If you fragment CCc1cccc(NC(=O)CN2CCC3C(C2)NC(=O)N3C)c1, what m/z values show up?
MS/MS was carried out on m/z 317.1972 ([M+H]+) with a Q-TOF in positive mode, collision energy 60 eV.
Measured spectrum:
strong (>30%): 70.065 [C4H8N+] 83.060 [C4H7N2+] 111.056 [C5H7N2O+] 125.071 [C6H9N2O+]
medium (5-30%): 67.041 [C4H5N+] 67.054 [C5H7+] 80.049 [C5H6N+] 81.057 [C5H7N+] 82.065 [C5H8N+] 84.080 [C5H10N+] 94.065 [C6H8N+] 96.081 [C6H10N+] 97.077 [C5H9N2+] 99.055 [C4H7N2O+] 111.092 [C6H11N2+] 134.097 [C9H12N+] 139.086 [C7H11N2O+]
weak (<5%): 68.049 [C4H6N+] 97.040 [C4H5N2O+] 168.115 [C8H14N3O+]
